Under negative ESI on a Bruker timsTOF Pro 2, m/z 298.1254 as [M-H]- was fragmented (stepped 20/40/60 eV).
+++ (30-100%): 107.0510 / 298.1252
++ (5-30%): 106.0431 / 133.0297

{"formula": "C18H18FNO2", "groups": "amide; phenol; benzene ring; aryl fluoride", "smiles": "O=C(Cc1ccccc1O)NCC1(c2ccc(F)cc2)CC1"}
